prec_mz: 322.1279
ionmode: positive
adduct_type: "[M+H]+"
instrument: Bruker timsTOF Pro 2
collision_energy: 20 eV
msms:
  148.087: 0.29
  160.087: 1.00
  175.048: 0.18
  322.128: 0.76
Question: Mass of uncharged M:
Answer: 321.1201
Question: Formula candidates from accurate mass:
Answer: C11H20ClN5O4 (+0.8 ppm), C15H14F3N5 (+1.5 ppm), C16H19NO6 (-1.9 ppm); 47 CHNOPSFCl formulas within 10 ppm
Question: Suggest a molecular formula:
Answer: C15H14F3N5
Question: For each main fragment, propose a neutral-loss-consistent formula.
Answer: 175.048 C7H6F3N2+, 160.087 C9H10N3+, 148.087 C8H10N3+
Question: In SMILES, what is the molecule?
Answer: Cc1nn(C)c2ncc(CNc3cc(C(F)(F)F)ccn3)cc12
